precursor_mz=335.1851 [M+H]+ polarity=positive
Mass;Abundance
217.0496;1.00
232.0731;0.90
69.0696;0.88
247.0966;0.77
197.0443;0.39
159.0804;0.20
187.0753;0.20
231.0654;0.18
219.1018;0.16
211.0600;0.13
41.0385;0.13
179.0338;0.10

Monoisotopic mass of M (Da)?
334.1780
Which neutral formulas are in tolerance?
C19H26O5 (-0.6 ppm), C13H27N4O4P (+2.5 ppm), C14H26F4O4 (+3.3 ppm), C16H27FO6 (-4.0 ppm); 17 CHNOPSFCl formulas within 5 ppm
What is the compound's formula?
C19H26O5
Assign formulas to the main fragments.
232.0731 C13H12O4+, 217.0496 C12H9O4+, 69.0696 C5H9+
Proposed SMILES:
COC(=O)c1c2c(c(OC)c3c1CCC(C)(C)O3)OC(C)(C)CC2
Which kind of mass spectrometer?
Orbitrap ID-X
Energy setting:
NCE 60%
